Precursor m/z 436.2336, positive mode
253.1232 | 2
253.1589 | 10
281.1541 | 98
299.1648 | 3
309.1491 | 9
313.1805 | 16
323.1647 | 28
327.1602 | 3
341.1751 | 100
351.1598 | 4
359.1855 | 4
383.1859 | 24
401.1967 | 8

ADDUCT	[M+NH4]+
CANDIDATE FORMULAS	C15H32ClFN4O6 (+0.8 ppm), C23H30O7 (+1.5 ppm), C17H31F4N2O3P (-2.6 ppm), C20H35Cl2F3O (-4.6 ppm); 62 CHNOPSFCl formulas within 5 ppm
FORMULA	C23H30O7
FRAGMENTS	401.1967 C23H29O6+, 383.1859 C23H27O5+, 341.1751 C21H25O4+, 323.1647 C21H23O3+, 313.1805 C20H25O3+, 309.1491 C20H21O3+, 281.1541 C19H21O2+, 253.1589 C18H21O+
CLASS	Lipids and lipid-like molecules > Prenol lipids > Diterpenoids
GROUPS	ester; ketone; phenol; alcohol; methoxy; benzene ring
SMILES	CC(C)c1cc(O)c2c(c1)C(O)C(OC(C)=O)C1C(C)(C(=O)OC)CCC(=O)C21C
INSTRUMENT	Orbitrap ID-X
COLLISION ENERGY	NCE 20%
